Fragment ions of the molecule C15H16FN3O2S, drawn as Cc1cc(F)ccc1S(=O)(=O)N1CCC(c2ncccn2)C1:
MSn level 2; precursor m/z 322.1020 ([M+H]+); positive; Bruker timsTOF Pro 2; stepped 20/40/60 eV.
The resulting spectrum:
strong (>30%): 322.103 [C15H17FN3O2S+] 107.061
medium (5-30%): 109.046 [C7H6F+] 148.088 119.061 [C7H7N2+] 121.077 212.050
weak (<5%): 173.008 [C7H6FO2S+] 83.030 120.068 [C7H8N2+]
